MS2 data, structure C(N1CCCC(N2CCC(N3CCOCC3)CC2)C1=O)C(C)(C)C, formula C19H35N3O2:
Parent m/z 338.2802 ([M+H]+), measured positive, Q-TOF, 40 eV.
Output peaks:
Strong	136.1123, 140.1438, 142.1594, 197.1654, 251.2124
Medium	82.0657, 84.0813, 124.1125, 138.1283, 169.1704, 223.2174, 338.2804
Weak	70.0657, 127.0869, 180.1755, 221.2017
CCS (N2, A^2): 179.6
